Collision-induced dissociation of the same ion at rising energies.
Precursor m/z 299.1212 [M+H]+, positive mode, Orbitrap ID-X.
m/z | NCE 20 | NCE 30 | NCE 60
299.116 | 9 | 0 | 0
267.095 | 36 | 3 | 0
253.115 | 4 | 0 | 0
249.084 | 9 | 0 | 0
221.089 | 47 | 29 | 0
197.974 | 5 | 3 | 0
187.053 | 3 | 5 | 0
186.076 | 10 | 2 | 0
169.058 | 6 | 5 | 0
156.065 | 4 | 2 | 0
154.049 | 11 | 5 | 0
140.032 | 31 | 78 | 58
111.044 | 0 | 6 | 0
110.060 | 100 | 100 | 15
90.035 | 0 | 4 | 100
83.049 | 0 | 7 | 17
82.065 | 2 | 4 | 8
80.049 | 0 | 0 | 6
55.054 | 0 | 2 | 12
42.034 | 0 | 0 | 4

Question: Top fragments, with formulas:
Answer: 267.095 C10H14F3N2O3+; 221.089 C9H12F3N2O+; 186.076 C8H12NO4+; 154.049 C7H8NO3+; 140.032 C4H5F3NO+; 110.060 C6H8NO+; 83.049 C5H7O+; 55.054 C4H7+
Question: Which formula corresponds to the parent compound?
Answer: C11H17F3N2O4
Question: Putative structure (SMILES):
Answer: COC1(C(=O)O)CCN(C(=O)N(C)CC(F)(F)F)CC1
